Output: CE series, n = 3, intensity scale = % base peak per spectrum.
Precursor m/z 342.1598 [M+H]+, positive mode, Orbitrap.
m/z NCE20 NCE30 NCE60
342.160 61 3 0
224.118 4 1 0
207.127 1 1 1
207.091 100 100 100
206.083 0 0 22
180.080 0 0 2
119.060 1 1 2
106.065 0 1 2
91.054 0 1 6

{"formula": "C22H19N3O", "name": "N-[1H-benzimidazol-2-yl(phenyl)methyl]-2-phenylacetamide", "smiles": "O=C(Cc1ccccc1)NC(c1ccccc1)c1nc2ccccc2[nH]1"}
